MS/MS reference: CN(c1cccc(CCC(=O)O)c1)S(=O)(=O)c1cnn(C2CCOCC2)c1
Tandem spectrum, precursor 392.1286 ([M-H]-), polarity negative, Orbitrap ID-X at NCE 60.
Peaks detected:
tall (> 30 %): [63.9619 [O2S-], 67.0296 [C3H3N2-], 102.9728, 123.0684 [C7H9NO-], 129.9837 [C3H2N2O2S-]]
medium (5–30 %): [101.9651, 132.0813 [C9H10N-], 215.0486 [C8H11N2O3S-]]
